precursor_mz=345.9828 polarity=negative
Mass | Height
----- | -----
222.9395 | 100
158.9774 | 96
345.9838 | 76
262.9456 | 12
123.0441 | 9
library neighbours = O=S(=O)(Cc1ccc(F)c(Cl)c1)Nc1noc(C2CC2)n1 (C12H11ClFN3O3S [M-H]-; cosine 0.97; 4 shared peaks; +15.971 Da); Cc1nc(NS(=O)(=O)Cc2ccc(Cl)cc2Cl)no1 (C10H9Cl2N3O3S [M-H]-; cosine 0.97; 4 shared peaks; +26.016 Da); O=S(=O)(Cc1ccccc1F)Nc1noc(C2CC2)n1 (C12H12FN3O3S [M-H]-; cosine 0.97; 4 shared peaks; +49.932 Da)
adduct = [M-H]-
neutral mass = 346.9898
candidate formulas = C9H14ClNO7S2 (+0.2 ppm), C12H11Cl2N3O3S (+0.7 ppm), C11H5F3N3O5P (-5.2 ppm), C11H5F4N5S2 (-6.3 ppm), C15H3F2NO7 (+6.7 ppm); 106 CHNOPSFCl formulas within 10 ppm
formula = C12H11Cl2N3O3S
fragments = 222.9395 C7H5Cl2O2S-; 158.9774 C7H5Cl2-
smiles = O=S(=O)(Cc1ccc(Cl)c(Cl)c1)Nc1noc(C2CC2)n1
instrument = Bruker timsTOF Pro 2
collision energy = 20 eV
ccs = 176.6
